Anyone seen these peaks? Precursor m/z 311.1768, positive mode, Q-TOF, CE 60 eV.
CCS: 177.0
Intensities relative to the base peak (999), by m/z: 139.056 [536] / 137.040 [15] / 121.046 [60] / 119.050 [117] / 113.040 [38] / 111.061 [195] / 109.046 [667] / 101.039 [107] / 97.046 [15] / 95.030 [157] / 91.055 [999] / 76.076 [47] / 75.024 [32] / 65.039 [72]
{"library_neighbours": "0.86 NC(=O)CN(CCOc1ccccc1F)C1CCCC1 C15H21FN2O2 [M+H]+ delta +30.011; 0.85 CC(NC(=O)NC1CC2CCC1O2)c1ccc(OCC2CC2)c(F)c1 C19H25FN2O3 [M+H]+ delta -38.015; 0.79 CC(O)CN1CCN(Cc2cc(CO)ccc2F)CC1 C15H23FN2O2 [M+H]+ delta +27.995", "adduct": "[M+H]+", "formula": "C16H23FN2O3", "fragments": "139.056 C8H8FO+, 121.046 C8H6F+, 113.040 C6H6FO+, 111.061 C7H8F+, 109.046 C7H6F+, 101.039 C8H5+, 95.030 C6H4F+, 76.076 C3H10NO+", "diagnostic_ions": "109.046 = fluorobenzyl", "smiles": "CC(CO)NC(=O)NC(C)c1ccc(OCC2CC2)c(F)c1"}
